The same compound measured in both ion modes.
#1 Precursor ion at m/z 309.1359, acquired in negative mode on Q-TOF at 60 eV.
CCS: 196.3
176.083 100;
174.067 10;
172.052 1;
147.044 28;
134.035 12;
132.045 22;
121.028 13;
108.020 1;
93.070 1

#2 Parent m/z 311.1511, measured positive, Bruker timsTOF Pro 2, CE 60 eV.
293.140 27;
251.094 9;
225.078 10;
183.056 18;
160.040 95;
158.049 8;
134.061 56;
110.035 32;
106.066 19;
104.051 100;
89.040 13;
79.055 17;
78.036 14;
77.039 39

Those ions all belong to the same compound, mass 310.1432 from 309.1359 as [M-H]-; 310.1438 from 311.1511 as [M+H]+.
1. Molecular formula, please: C17H18N4O2
2. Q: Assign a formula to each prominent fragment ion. from the [M-H]- precursor, 176.083 C9H10N3O-, 134.035 C6H4N3O-, 132.045 C8H6NO-
3. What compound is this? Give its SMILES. Cc1ccc2oc(C(=O)Nc3cc(C4CCCC4)[nH]n3)cc2n1
4. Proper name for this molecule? N-(5-cyclopentyl-1H-pyrazol-3-yl)-5-methylfuro[3,2-b]pyridine-2-carboxamide
